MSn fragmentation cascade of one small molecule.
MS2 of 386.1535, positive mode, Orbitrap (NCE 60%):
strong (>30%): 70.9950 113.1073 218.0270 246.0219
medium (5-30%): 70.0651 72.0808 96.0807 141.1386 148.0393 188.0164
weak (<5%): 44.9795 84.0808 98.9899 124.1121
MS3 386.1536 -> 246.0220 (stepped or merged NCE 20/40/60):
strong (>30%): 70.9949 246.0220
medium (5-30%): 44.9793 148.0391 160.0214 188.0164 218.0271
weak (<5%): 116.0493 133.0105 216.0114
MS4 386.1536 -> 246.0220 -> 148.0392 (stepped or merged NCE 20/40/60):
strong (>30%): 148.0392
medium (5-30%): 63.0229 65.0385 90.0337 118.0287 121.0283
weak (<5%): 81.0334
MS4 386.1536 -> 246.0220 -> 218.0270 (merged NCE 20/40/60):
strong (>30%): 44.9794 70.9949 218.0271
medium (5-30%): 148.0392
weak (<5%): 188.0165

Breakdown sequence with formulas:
C20H24N3O3S+ -(C8H16N2)-> C12H8NO3S+ -(CO)-> C11H8NO2S+
ADDUCT: [M+H]+
FORMULA: C20H23N3O3S
SMILES: O=C(Cc1csc(-c2ccc3c(c2)OCO3)n1)N1CCC(N2CCCC2)C1
